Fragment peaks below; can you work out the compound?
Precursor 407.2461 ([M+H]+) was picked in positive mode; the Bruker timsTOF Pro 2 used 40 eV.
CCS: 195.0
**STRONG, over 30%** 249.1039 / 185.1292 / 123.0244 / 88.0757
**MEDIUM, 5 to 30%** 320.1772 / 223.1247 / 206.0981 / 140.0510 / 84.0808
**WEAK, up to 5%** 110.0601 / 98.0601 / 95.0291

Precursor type [M+H]+; M(neutral) = 407.2461 - 1.0073 = 406.2388 Da.
Neutral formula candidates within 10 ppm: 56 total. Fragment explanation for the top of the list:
C14H31FN10OS +0.3 ppm, 98%
C21H31FN4O3 +2.0 ppm, 100%
C17H30N10S +3.1 ppm, 99%
C24H30N4O2 +4.8 ppm, 99%
C14H28F2N10O2 +5.8 ppm, 74%
Equal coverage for C21H31FN4O3 and C17H30N10S in the MS/MS; the formula we report is C21H31FN4O3 (+2.0 ppm, RDBE 8).
Annotated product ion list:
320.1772 C17H23FN3O2+, loss of morpholine (C4H9NO)
249.1039 C13H14FN2O2+, loss of C8H18N2O
223.1247 C12H16FN2O+, loss of C9H16N2O2
206.0981 C12H13FNO+, loss of C9H19N3O2
185.1292 C9H17N2O2+, loss of C12H15FN2O
140.0510 C7H7FNO+, loss of C14H25N3O2
123.0244 C7H4FO+, loss of C14H28N4O2
88.0757 C4H10NO+, loss of C17H22FN3O2
84.0808 C5H10N+, loss of C16H22FN3O3; tetrahydropyridinium (piperidine type)
Fragmentation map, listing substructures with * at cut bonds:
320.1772 *C(C)(C)CNC(=O)N1CCC(NC(=O)c2ccc(F)cc2)CC1
249.1039 *C(=O)N1CCC(NC(=O)c2ccc(F)cc2)CC1
223.1247 *N1CCC(NC(=O)c2ccc(F)cc2)CC1
206.0981 *CCC(CC*)NC(=O)c1ccc(F)cc1
All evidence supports C21H31FN4O3 with the connectivity CC(C)(CNC(=O)N1CCC(NC(=O)c2ccc(F)cc2)CC1)N1CCOCC1.
